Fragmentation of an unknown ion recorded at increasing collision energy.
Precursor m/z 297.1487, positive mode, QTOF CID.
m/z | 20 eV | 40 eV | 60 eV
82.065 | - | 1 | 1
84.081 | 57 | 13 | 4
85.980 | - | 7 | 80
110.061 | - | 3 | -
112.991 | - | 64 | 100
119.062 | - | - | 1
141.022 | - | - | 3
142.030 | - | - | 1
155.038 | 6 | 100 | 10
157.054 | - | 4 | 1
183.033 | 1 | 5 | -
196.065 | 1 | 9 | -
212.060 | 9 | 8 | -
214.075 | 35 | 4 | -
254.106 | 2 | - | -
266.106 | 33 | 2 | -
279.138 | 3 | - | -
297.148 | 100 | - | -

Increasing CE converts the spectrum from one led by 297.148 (C14H22ClN4O+) to one led by 112.991 (C4H2ClN2+).
1. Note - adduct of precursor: [M+H]+
2. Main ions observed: 266.106 C13H17ClN3O+; 214.075 C9H13ClN3O+; 155.038 C7H8ClN2+; 112.991 C4H2ClN2+; 84.081 C5H10N+
3. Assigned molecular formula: C14H21ClN4O
4. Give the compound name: 1-[5-chloro-2-(propan-2-yl)pyrimidine-4-carbonyl]-N-methylpiperidin-4-amine
5. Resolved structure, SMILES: C(C)(C)c1ncc(Cl)c(C(=O)N2CCC(NC)CC2)n1
